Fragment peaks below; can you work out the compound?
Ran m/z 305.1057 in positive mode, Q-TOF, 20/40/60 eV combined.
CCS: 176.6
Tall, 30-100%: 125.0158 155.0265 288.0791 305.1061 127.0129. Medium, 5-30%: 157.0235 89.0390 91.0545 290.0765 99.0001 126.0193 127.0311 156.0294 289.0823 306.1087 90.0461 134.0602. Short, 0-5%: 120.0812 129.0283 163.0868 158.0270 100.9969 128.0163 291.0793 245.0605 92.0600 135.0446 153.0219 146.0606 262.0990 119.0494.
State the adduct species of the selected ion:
[M+H]+
Write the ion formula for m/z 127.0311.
C7H8Cl+
Molecular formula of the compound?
C16H17ClN2O2
Which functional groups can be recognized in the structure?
amide; methoxy; aniline nitrogen; benzene ring; aryl chloride
Write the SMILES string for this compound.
O(C)c1ccc(Cl)cc1CNc1ccc(C(N)=O)c(C)c1
